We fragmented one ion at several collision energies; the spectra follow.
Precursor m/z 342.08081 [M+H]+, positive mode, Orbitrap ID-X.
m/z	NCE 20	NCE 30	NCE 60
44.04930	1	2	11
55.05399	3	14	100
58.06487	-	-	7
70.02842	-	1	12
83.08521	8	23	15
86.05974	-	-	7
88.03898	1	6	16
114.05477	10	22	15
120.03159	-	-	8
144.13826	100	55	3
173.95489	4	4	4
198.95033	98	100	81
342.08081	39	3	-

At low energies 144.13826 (C8H18NO+) dominates the spectrum; 55.05399 (C4H7+) does so at high energies.
Base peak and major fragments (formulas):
198.95033 C6H4BrN2O+, 144.13826 C8H18NO+, 114.05477 C5H8NO2+, 88.03898 C3H6NO2+, 83.08521 C6H11+, 70.02842 C3H4NO+, 55.05399 C4H7+, 44.04930 C2H6N+
Formula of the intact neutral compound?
C14H20BrN3O2
Structure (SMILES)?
CC(C)CC1COCCN1C(=O)Nc1ccncc1Br
